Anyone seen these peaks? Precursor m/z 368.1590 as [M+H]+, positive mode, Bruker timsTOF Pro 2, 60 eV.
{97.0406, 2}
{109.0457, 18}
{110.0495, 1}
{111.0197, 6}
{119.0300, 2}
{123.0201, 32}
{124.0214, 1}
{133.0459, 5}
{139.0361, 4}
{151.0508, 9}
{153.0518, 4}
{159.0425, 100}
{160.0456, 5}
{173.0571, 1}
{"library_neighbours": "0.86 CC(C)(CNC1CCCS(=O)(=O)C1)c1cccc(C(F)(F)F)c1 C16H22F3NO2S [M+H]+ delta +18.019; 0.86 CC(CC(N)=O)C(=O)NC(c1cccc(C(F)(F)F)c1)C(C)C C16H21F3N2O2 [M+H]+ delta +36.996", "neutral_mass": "367.1508", "candidate_formulas": "C11H20F3N9S (+0.8 ppm), C9H22F4N7O2P (+2.3 ppm), C18H20F3N3O2 (+2.6 ppm), C10H24F3N5O4S (+4.4 ppm), C17H22FN3O5 (-7.2 ppm); 77 CHNOPSFCl formulas within 10 ppm", "formula": "C18H20F3N3O2", "fragments": "159.0425 C8H6F3+; 151.0508 C7H7N2O2+; 123.0201 C5H3N2O2+; 111.0197 C4H3N2O2+", "rdbe": "9", "smiles": "n1cc(C(=O)NC(c2cccc(C(F)(F)F)c2)C(C)C)c2n1CCCO2"}
